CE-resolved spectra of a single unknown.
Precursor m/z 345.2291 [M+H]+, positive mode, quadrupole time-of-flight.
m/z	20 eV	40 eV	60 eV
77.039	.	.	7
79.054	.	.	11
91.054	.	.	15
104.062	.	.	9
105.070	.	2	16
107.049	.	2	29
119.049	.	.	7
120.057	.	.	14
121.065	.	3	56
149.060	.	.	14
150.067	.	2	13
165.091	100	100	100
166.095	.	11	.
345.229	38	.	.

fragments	165.091 C10H13O2+, 149.060 C9H9O2+, 121.065 C8H9O+, 120.057 C6H6N3+, 107.049 C7H7O+, 105.070 C8H9+, 91.054 C7H7+
formula	C19H28N4O2
smiles	COc1cc(C)c(CN(C)Cc2nnc3n2CCCCC3)cc1OC
